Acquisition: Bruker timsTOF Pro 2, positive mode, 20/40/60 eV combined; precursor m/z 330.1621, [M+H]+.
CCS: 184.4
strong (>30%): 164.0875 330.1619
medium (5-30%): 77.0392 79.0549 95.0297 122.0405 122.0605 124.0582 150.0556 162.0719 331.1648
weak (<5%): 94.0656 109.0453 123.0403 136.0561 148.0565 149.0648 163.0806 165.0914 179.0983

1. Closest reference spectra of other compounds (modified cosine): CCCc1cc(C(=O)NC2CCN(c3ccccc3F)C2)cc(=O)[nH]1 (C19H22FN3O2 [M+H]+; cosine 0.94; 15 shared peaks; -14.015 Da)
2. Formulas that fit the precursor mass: C20H24ClNO (+0.6 ppm), C18H20FN3O2 (+2.6 ppm), C12H22F3N3O4 (-4.3 ppm), C13H18F3N7 (-8.4 ppm), C8H24FN9S2 (-9.7 ppm); 42 CHNOPSFCl formulas within 10 ppm
3. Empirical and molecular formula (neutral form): C18H20FN3O2
4. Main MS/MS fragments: 164.0875 C10H11FN+, 150.0556 C8H8NO2+, 122.0405 C7H5FN+
5. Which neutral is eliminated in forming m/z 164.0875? C8H10N2O2
6. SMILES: Fc1ccccc1N1CCC(NC(=O)c2cc(CC)[nH]c(=O)c2)C1
